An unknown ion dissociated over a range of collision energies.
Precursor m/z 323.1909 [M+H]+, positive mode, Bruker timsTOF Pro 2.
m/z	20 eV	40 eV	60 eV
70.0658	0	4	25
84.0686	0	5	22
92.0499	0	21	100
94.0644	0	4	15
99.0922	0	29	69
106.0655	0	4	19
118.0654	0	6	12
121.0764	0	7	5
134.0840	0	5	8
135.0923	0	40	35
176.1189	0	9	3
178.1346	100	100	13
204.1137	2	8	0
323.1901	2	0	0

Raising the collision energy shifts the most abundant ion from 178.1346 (C10H16N3+) to 92.0499 (C6H6N+).
1. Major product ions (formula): 178.1346 C10H16N3+; 135.0923 C8H11N2+; 118.0654 C8H8N+; 106.0655 C7H8N+; 99.0922 C5H11N2+; 94.0644 C6H8N+; 92.0499 C6H6N+; 84.0686 C4H8N2+
2. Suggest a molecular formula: C16H26N4OS
3. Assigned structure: CCC(CSC)NC(=O)N1CCN(Cc2ccccn2)CC1
